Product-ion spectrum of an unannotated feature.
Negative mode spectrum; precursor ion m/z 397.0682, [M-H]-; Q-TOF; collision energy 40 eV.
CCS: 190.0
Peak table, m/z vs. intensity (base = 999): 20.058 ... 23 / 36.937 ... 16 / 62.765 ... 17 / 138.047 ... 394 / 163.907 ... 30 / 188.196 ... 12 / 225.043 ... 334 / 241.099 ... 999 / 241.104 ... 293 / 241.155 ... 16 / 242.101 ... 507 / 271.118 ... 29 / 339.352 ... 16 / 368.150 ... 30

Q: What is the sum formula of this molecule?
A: C17H14ClF3N4O2
Q: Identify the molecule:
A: 3-(2-chlorophenyl)-5-methyl-N-{[1-(2,2,2-trifluoroethyl)-1H-imidazol-2-yl]methyl}-1,2-oxazole-4-carboxamide
Q: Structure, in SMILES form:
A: Clc1ccccc1-c1noc(C)c1C(=O)NCc1nccn1CC(F)(F)F
